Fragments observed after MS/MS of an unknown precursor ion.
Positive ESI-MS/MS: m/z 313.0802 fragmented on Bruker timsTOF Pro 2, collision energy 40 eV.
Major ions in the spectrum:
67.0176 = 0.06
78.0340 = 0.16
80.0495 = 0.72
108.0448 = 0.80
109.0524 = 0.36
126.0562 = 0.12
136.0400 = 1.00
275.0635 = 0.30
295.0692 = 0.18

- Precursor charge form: [M+H]+
- Neutral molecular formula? C14H11F3N2O3
- Enter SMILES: c1c(C(=O)Nc2cc(C(F)(F)F)ccc2O)ccn(C)c1=O
- What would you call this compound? N-[2-hydroxy-5-(trifluoromethyl)phenyl]-1-methyl-2-oxo-1,2-dihydropyridine-4-carboxamide
